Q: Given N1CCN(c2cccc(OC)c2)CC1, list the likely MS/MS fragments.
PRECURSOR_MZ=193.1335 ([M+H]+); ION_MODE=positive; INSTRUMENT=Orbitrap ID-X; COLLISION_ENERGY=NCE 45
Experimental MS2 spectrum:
44.0494 15 C2H6N+
56.0493 2 C3H6N+
58.0650 2 C3H8N+
70.0649 3 C4H8N+
107.0727 6 C7H9N+
108.0567 5 C7H8O+
118.0649 7 C8H8N+
119.0727 22 C8H9N+
133.0520 4 C8H7NO+
134.0598 2 C8H8NO+
135.0677 23 C8H9NO+
136.0755 8 C8H10NO+
148.0755 11 C9H10NO+
150.0911 100 C9H12NO+
161.0834 3 C10H11NO+
176.1069 4 C11H14NO+
191.1176 4
193.1334 15 C11H17N2O+
